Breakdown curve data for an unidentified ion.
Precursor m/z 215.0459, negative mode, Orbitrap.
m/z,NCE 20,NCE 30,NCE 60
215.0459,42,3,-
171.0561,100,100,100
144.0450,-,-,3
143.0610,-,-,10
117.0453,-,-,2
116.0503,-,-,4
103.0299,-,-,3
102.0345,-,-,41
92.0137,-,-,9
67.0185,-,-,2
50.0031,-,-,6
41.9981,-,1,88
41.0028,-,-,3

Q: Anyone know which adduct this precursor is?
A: [M-H]-
Q: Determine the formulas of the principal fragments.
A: 171.0561 C10H7N2O-; 41.9981 CNO-
Q: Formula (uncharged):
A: C11H8N2O3
Q: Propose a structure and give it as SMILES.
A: O=C(O)c1ccc(-c2cccnc2)[nH]c1=O
